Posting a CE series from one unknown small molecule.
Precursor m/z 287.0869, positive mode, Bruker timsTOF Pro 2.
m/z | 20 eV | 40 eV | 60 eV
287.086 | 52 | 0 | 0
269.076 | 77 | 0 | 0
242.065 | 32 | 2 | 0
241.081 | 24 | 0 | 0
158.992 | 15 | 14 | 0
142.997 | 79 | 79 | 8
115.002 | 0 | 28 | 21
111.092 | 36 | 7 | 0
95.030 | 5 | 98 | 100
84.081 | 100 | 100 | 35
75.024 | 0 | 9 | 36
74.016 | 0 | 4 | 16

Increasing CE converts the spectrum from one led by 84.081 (C5H10N+) to one led by 95.030 (C6H4F+).
adduct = [M+H]+
formula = C12H15FN2O3S
smiles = O=C1NCCCCC1NS(=O)(=O)c1ccc(F)cc1
